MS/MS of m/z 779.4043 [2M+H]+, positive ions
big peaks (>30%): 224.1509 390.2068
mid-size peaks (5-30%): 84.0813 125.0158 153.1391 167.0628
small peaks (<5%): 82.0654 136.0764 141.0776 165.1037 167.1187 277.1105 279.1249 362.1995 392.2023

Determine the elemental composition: C20H28ClN5O. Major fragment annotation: 224.1509 C10H18N5O+; 167.0628 C10H12Cl+; 141.0776 C5H9N4O+; 125.0158 C7H6Cl+; 84.0813 C5H10N+. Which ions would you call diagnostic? 125.0158 = chlorobenzyl; 84.0813 = tetrahydropyridinium (piperidine type). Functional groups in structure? amide; secondary amine; benzene ring; piperidine; aryl chloride. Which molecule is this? N-[1-(2-chlorophenyl)-2-methylpropyl]-N,5-dimethyl-1-(piperidin-4-yl)-1H-1,2,3-triazole-4-carboxamide. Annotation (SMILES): Cc1c(C(=O)N(C)C(c2ccccc2Cl)C(C)C)nnn1C1CCNCC1. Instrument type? Bruker timsTOF Pro 2. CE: 40 eV. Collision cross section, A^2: 285.0.
